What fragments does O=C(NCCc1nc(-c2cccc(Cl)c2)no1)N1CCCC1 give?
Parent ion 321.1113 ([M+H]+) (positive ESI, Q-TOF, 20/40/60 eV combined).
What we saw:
72.0814 89 C4H10N+
98.0604 999 C5H8NO+
115.0869 86 C5H11N2O+
153.0218 78 C7H6ClN2+
169.0974 26
207.0323 59 C10H8ClN2O+
250.0382 73 C11H9ClN3O2+
321.1115 209 C15H18ClN4O2+
